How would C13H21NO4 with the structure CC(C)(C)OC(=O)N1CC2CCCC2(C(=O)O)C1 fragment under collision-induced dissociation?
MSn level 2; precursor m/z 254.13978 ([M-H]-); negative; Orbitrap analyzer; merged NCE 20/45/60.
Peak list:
++ (5–30 %): [41.99803 [CNO-], 57.03403 [C3H5O-], 73.06531 [C4H9O-]]
+++ (> 30 %): [154.08661 [C8H12NO2-], 254.13893 [C13H20NO4-]]
